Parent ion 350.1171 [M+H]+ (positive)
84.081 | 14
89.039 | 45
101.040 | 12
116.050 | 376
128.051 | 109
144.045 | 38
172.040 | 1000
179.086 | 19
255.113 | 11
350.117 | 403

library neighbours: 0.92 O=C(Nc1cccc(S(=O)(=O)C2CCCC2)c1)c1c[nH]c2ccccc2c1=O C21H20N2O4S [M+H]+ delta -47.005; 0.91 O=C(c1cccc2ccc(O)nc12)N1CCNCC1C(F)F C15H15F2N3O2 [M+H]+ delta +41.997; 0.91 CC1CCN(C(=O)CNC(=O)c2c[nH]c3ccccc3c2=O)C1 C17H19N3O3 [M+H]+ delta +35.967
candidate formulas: C14H13F2N7O2 (-0.2 ppm), C16H19N3O4S (+0.6 ppm), C9H16F5N7S (-2.8 ppm), C17H20NO5P (+5.5 ppm); 83 CHNOPSFCl formulas within 10 ppm
formula: C16H19N3O4S
precursor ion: C16H20N3O4S+
groups: amide; sulfonamide; benzene ring; pyridine; piperidine
smiles: c12ccccc1[nH]c(=O)c(C(=O)N1CCCC(NS(C)(=O)=O)C1)c2
name: N-[1-(2-oxo-1,2-dihydroquinoline-3-carbonyl)piperidin-3-yl]methanesulfonamide
instrument: Bruker timsTOF Pro 2
collision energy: 20/40/60 eV combined
ccs: 171.7
